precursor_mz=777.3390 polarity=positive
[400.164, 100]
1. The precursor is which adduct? [2M+Na]+
2. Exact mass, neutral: 377.1739
3. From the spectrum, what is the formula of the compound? C22H23N3O3
4. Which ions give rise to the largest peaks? 400.164 C22H23N3NaO3+
5. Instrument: Bruker timsTOF Pro 2
6. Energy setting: 20/40/60 eV combined
7. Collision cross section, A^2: 271.1
